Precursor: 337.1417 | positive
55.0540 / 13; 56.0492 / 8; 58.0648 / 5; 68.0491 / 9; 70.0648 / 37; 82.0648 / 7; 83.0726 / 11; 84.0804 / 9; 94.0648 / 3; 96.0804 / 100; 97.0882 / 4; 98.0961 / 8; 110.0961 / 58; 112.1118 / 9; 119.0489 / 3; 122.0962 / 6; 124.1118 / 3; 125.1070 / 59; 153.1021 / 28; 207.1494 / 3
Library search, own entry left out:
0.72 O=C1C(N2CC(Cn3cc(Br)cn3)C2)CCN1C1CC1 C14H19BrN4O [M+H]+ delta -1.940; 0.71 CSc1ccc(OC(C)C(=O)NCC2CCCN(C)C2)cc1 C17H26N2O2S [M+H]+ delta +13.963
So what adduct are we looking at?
[M+H]+
What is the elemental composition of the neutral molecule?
C16H21ClN4O2
Top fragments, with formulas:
125.1070 C7H13N2+; 110.0961 C7H12N+; 96.0804 C6H10N+
Anything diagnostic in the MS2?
84.0804 = tetrahydropyridinium (piperidine type), 70.0648 = pyrrolinium (proline/pyrrolidine immonium)
Present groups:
lactam, tertiary amine, piperidine, pyrimidine, aryl chloride
What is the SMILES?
O=C1C(N2CCC(Oc3ncc(Cl)cn3)CC2)CCN1C1CC1
Instrument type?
Orbitrap ID-X
Which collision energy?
NCE 60
